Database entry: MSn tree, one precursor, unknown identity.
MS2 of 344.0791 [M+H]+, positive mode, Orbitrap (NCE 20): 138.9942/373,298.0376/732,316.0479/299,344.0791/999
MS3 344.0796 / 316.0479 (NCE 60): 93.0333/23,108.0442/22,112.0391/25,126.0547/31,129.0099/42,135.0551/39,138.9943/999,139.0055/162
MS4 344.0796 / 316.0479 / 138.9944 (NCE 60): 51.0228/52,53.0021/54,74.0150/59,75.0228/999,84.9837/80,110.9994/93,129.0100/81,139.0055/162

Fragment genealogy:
C17H15ClN3O3+, minus C2H4 gives C15H11ClN3O3+, minus C8H7N3O2 gives C7H4ClO+
{"formula": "C17H14ClN3O3", "smiles": "CCOC(=O)c1cnn2ccc(NC(=O)c3ccccc3Cl)cc12"}
